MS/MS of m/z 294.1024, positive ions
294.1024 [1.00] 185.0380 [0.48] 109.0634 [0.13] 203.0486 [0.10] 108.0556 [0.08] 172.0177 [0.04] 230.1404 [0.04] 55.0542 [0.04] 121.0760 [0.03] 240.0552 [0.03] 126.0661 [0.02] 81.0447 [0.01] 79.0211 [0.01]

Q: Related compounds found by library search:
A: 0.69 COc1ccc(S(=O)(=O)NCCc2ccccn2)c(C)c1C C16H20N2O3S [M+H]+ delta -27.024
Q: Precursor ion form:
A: [M+H]+
Q: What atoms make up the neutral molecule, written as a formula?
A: C12H15N5O2S
Q: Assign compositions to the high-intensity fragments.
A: 185.0380 C7H9N2O2S+; 109.0634 C5H7N3+; 108.0556 C5H6N3+
Q: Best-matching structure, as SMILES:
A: c1c(S(=O)(=O)N(C)c2cnccn2)cnn1C1CCC1
Q: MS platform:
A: Orbitrap ID-X
Q: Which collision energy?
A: NCE 20
